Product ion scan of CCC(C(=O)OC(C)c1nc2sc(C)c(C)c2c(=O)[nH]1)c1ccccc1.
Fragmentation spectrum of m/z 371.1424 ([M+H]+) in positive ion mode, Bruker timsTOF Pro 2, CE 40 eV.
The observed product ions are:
<MZ>91.055 119.086 126.038 154.033 164.053 189.049 207.059 209.057</MZ>
<int>153 33 59 225 47 85 999 60</int>
<label>"C7H7+" "C9H11+" "" "" "" "C10H9N2S+" "C10H11N2OS+" ""</label>
CCS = 185.5
